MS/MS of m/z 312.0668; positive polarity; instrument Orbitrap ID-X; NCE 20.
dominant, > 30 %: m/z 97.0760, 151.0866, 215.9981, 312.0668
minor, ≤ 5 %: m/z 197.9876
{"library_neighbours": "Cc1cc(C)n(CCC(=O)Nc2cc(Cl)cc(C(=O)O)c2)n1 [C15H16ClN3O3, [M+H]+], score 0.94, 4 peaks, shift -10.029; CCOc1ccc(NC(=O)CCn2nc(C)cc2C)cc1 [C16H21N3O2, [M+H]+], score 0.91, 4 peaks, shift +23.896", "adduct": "[M+H]+", "candidate_formulas": "C7H14ClF4N5S (+0.2 ppm), C14H15Cl2N3O (+1.0 ppm), C12H11ClFN5O2 (+3.2 ppm), C18H6FN5 (-3.9 ppm), C6H13ClF3N5O4 (-4.2 ppm); 33 CHNOPSFCl formulas within 5 ppm", "formula": "C14H15Cl2N3O", "name": "N-(3,5-dichlorophenyl)-3-(3,5-dimethyl-1H-pyrazol-1-yl)propanamide", "smiles": "Cc1cc(C)n(CCC(=O)Nc2cc(Cl)cc(Cl)c2)n1"}
